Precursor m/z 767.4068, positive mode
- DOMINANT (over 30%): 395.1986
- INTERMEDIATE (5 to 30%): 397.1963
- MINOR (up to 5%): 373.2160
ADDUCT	[2M+Na]+
FORMULA	C18H32N2O4S
INSTRUMENT	Bruker timsTOF Pro 2
COLLISION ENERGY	40 eV
CCS	267.4
